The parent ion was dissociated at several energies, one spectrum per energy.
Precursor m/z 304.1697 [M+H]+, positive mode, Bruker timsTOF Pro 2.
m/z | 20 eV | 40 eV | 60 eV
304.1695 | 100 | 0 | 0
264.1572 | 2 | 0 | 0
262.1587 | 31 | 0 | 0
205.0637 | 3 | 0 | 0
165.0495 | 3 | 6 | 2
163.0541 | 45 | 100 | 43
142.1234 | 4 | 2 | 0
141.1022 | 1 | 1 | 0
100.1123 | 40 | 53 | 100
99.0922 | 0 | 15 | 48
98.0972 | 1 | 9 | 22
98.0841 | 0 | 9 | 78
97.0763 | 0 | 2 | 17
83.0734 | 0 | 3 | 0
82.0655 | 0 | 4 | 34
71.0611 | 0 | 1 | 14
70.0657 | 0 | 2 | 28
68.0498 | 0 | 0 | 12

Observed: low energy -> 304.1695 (C13H26N3O3S+) base peak; high energy -> 100.1123 (C6H14N+) base peak.
1. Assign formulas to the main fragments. 262.1587 C11H24N3O2S+; 100.1123 C6H14N+; 99.0922 C5H11N2+; 98.0972 C6H12N+; 98.0841 C5H10N2+; 97.0763 C5H9N2+; 82.0655 C5H8N+; 71.0611 C3H7N2+
2. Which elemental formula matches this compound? C13H25N3O3S
3. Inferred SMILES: CC(=O)N1CCCN(S(=O)(=O)N2CCC(C)CC2)CC1
